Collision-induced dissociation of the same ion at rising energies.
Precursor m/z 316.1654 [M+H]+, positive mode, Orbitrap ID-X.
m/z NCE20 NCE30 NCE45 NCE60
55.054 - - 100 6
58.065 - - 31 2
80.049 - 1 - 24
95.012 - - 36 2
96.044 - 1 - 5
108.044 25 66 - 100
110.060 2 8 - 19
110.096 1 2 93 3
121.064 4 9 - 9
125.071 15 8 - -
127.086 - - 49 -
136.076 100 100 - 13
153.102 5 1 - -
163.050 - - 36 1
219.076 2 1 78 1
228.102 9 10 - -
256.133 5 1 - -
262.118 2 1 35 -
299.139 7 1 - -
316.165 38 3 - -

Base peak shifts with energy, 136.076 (C8H10NO+) first, then 108.044 (C6H6NO+) at the top of the ramp.
1. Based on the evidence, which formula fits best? C17H21N3O3
2. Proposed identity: 3-[(2-ETHOXYPYRIDIN-3-YL)METHYL]-1-[(3-METHOXYPHENYL)METHYL]UREA
3. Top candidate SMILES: c1c(CNC(=O)NCc2cccnc2OCC)cccc1OC
